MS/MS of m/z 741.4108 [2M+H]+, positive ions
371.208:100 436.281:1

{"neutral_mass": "370.2005", "formula": "C20H26N4O3", "instrument": "Bruker timsTOF Pro 2", "collision_energy": "20 eV", "ccs": "274.5"}
